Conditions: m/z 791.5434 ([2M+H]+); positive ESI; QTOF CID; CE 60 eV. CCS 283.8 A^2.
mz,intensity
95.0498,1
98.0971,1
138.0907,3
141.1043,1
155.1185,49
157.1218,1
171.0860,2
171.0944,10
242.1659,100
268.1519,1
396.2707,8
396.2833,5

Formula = C23H33N5O
Smiles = CC1(C)Cc2c(cnn2-c2ccccc2)CN(C(=O)NCCC2CCC(N)C2)C1
